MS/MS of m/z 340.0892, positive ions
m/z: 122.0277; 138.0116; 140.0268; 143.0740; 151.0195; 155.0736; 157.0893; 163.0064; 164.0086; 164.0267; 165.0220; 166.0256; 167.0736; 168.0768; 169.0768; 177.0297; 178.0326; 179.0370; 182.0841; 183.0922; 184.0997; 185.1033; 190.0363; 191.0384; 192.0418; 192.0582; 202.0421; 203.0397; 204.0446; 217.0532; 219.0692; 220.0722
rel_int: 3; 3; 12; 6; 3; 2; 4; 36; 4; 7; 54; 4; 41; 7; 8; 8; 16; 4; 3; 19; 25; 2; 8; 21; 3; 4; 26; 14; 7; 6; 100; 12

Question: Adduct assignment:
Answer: [M+H]+
Question: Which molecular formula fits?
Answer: C15H18ClN3O2S
Question: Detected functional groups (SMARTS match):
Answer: aniline nitrogen; nitrile; sulfonamide; benzene ring; piperidine; aryl chloride
Question: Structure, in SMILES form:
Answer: N#Cc1cccc(Cl)c1N1CCC(N2CCCS2(=O)=O)CC1
Question: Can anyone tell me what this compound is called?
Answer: 3-chloro-2-[4-(1,1-dioxo-1lambda6,2-thiazolidin-2-yl)piperidin-1-yl]benzonitrile
Question: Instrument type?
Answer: Bruker timsTOF Pro 2
Question: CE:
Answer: 40 eV
Question: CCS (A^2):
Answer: 168.9
